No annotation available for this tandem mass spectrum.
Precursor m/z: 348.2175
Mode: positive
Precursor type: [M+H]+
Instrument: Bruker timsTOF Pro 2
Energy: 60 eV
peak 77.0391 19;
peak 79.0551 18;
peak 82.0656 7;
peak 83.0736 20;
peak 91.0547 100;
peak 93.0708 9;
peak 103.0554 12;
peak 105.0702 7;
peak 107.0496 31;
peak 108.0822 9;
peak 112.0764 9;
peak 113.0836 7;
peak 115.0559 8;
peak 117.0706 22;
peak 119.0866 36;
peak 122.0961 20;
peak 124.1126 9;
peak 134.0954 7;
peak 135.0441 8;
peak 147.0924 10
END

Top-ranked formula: C20H29NO4. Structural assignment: CC(C)c1ccc(OCC(=O)N2CCCC2C2COCCC2O)cc1.
